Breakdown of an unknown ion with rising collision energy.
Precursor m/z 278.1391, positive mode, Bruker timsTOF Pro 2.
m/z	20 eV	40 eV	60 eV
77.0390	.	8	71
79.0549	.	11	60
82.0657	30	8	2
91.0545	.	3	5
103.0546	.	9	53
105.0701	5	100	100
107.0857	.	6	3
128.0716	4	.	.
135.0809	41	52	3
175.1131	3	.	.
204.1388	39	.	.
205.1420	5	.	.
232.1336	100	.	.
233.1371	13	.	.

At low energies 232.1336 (C14H18NO2+) dominates the spectrum; 105.0701 (C8H9+) does so at high energies.
{"adduct": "[M+H]+", "formula": "C15H19NO4", "smiles": "C1(NC(=O)COc2ccc(C)cc2C)(C(=O)O)CCC1"}
